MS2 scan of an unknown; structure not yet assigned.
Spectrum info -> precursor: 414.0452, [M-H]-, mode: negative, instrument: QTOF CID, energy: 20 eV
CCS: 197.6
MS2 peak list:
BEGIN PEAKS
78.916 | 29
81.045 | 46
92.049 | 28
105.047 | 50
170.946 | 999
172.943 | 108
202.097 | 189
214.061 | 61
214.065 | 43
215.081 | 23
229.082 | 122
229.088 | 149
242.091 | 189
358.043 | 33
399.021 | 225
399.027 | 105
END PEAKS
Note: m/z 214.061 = C11H8N3O2-
Which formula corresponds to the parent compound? C19H18BrN3O3
Degrees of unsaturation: 12
Annotated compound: 2-(4-bromophenoxy)-N-(1,5-dimethyl-3-oxo-2-phenyl-2,3-dihydro-1H-pyrazol-4-yl)acetamide
Structure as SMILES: Cc1c(NC(=O)COc2ccc(Br)cc2)c(=O)n(-c2ccccc2)n1C
